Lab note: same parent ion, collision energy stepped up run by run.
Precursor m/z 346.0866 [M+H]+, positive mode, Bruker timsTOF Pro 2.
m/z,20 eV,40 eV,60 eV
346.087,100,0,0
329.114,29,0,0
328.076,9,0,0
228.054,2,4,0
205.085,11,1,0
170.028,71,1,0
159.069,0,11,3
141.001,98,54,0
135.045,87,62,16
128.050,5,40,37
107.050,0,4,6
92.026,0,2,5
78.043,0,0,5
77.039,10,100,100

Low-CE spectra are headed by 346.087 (C16H16N3O4S+); high-CE spectra are headed by 77.039 (C6H5+).
fragments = 170.028 C7H8NO2S+, 141.001 C6H5O2S+, 77.039 C6H5+
formula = C16H15N3O4S
name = N-{[5-(4-methoxyphenyl)-1,2,4-oxadiazol-3-yl]methyl}benzenesulfonamide
smiles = COc1ccc(-c2nc(CNS(=O)(=O)c3ccccc3)no2)cc1
